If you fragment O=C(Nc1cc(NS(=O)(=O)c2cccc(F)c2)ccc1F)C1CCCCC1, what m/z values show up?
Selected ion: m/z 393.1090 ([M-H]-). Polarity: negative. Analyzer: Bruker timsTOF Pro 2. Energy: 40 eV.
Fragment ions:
m_z:393.1085, relInt:999, assignment:C19H19F2N2O3S-
m_z:235.1249, relInt:252, assignment:C13H16FN2O-
m_z:219.0736, relInt:189
m_z:329.1464, relInt:131
m_z:309.1406, relInt:126
m_z:373.1023, relInt:56, assignment:C19H18FN2O3S-
m_z:158.9919, relInt:54, assignment:C6H4FO2S-
m_z:198.0591, relInt:51
m_z:215.1183, relInt:42, assignment:C13H15N2O-
m_z:214.1109, relInt:41
m_z:234.1171, relInt:32, assignment:C13H15FN2O-
m_z:226.0544, relInt:31
